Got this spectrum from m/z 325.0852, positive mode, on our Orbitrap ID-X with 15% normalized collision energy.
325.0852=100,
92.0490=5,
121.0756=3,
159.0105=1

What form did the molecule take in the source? [M+H]+
Monoisotopic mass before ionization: 324.0780
Candidate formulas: C14H16N2O5S (-0.2 ppm), C8H14F5N4O2P (+1.5 ppm), C11H20ClF3O3S (+1.7 ppm), C9H16F4N2O4S (+3.8 ppm); 43 CHNOPSFCl formulas within 5 ppm
State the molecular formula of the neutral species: C14H16N2O5S
Looking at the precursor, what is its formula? C14H17N2O5S+
Predicted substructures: carboxylic acid, sulfonamide, pyridine, furan
Any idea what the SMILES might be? Cc1cc(S(=O)(=O)N(CC(=O)O)Cc2cccnc2)c(C)o1
